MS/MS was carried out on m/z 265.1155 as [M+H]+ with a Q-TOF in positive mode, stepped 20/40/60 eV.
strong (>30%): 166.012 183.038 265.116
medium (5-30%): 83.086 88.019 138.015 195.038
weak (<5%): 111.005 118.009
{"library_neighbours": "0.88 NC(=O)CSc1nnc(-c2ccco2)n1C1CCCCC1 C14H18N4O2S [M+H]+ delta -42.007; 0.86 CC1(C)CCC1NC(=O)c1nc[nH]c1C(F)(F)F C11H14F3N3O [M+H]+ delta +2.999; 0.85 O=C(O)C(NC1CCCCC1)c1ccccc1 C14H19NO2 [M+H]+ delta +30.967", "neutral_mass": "264.1074", "formula": "C14H14F2N2O", "precursor_ion": "C14H15F2N2O+", "smiles": "CC1(C)CCCN1C(=O)c1c(F)cc(C#N)cc1F"}
